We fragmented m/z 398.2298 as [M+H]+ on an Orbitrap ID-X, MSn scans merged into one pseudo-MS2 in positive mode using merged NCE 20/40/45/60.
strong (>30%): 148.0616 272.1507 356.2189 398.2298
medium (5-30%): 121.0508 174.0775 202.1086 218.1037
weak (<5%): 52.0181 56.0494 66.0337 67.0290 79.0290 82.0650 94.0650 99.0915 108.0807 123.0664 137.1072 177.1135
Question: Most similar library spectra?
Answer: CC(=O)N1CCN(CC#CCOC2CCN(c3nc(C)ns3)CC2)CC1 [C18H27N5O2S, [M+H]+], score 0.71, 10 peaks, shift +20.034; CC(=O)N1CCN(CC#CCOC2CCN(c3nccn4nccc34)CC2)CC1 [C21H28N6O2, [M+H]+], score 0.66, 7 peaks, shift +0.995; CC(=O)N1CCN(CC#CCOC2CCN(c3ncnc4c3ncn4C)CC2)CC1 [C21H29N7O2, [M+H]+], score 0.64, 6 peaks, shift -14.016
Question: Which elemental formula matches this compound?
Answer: C20H27N7O2
Question: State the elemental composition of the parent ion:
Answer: C20H28N7O2+
Question: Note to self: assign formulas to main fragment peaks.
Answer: 356.2189 C18H26N7O+, 272.1507 C14H18N5O+, 148.0616 C6H6N5+
Question: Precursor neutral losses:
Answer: C2H2O (ketene) to 356.2189
Question: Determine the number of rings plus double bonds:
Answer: 11
Question: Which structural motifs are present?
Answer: amide; tertiary amine; piperidine; piperazine; alkyne
Question: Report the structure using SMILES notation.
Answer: CC(=O)N1CCN(CC#CCOC2CCN(c3ccc4nncn4n3)CC2)CC1
